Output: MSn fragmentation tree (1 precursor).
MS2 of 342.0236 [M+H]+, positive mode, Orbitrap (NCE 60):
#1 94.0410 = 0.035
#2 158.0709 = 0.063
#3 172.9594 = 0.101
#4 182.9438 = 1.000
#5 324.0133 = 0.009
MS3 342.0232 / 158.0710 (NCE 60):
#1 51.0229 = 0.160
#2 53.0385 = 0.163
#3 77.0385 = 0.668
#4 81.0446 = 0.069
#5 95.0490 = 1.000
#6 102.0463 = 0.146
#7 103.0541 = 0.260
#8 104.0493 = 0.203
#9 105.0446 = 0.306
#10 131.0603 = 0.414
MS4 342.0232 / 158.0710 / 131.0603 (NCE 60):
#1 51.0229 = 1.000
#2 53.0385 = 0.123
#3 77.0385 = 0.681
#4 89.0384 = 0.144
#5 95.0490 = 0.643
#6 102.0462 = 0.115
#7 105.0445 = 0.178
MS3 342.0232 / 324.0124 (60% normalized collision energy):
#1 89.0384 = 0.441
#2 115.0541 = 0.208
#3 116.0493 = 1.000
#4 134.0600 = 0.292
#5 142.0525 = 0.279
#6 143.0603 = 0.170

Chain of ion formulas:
C16H13BrN3O+, minus C7H5BrO gives C9H8N3+, minus CHN gives C8H7N2+
C16H13BrN3O+, minus H2O gives C16H11BrN3+
1. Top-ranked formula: C16H12BrN3O
2. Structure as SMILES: O=C(Nc1ccc(-c2ccn[nH]2)cc1)c1ccc(Br)cc1
3. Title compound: 4-bromo-N-[4-(1H-pyrazol-3-yl)phenyl]benzamide
